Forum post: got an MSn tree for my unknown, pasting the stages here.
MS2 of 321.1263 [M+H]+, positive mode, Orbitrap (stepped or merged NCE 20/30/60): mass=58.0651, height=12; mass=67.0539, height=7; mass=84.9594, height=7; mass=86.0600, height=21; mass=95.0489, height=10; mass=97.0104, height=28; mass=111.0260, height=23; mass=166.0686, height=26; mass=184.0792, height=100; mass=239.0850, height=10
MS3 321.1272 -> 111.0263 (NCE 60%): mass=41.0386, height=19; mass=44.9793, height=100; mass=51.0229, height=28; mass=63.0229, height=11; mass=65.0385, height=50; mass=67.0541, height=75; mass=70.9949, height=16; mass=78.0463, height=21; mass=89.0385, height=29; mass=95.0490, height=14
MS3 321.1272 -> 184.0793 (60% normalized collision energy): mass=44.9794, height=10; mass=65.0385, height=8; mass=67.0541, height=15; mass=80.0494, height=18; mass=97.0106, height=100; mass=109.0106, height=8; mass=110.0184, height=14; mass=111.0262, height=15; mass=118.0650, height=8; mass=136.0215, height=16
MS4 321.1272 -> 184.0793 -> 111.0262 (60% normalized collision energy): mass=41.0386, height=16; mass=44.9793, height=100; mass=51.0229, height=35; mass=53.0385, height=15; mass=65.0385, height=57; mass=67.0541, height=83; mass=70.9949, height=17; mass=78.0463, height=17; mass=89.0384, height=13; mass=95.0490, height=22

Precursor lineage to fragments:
C16H21N2O3S+ -(C10H14N2O3)-> C6H7S+
C16H21N2O3S+ -(C7H7NO2)-> C9H14NOS+ -(C3H7NO)-> C6H7S+
- Give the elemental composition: C16H20N2O3S
- Compound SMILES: CC1CN(C(=O)NCCc2ccco2)CC(c2ccsc2)O1
